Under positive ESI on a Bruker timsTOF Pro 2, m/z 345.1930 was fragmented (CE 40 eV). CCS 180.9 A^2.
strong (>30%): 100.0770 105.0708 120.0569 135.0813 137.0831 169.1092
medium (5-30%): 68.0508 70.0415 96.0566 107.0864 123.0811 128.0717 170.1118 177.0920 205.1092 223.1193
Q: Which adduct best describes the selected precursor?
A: [M+H]+
Q: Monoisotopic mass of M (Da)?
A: 344.1848
Q: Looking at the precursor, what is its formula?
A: C18H25N4O3+
Q: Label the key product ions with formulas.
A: 205.1092 C10H13N4O+, 169.1092 C7H13N4O+, 137.0831 C6H9N4+, 135.0813 C9H11O+, 120.0569 C6H6N3+, 105.0708 C8H9+, 100.0770 C5H10NO+, 96.0566 C4H6N3+
Q: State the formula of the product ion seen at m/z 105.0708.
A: C8H9+
Q: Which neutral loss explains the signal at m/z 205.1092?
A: C8H12O2
Q: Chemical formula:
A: C18H24N4O3
Q: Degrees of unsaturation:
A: 9
Q: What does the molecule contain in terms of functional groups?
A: amide; methoxy; benzene ring; pyrrolidine
Q: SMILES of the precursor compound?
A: COC1CC(c2ncn[nH]2)N(C(=O)CCOc2cc(C)cc(C)c2)C1
